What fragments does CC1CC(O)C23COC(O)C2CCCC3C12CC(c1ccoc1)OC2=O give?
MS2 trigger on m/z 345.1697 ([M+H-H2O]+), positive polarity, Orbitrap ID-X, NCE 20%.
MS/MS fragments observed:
95.049  0.22
161.132  0.13
173.132  0.11
253.159  0.38
281.153  0.21
299.165  0.28
327.159  0.37
345.170  1.00
